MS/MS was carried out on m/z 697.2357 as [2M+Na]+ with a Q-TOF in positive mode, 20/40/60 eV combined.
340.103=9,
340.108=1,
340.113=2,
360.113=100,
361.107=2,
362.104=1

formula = C16H17F2N3O3
precursor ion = C32H34F4N6NaO6+
